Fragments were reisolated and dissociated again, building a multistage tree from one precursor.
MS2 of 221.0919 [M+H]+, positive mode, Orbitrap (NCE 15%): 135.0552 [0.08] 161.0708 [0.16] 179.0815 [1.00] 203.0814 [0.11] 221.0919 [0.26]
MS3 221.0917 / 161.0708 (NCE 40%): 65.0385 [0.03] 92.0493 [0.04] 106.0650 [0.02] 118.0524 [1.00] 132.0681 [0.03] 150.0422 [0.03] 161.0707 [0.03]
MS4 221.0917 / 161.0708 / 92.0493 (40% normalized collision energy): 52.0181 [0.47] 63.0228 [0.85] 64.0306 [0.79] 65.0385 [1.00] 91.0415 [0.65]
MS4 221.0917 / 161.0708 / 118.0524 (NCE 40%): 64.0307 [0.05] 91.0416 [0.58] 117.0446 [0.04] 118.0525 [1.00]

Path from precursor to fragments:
C11H13N2O3+, minus C2H4O2 gives C9H9N2O+, minus C3H3NO gives C6H6N+
C11H13N2O3+, minus C2H4O2 gives C9H9N2O+, minus C2H3O gives C7H6N2+
What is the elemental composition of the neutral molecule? C11H12N2O3. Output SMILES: CC1CC(=O)Nc2cc(C(=O)O)ccc2N1.
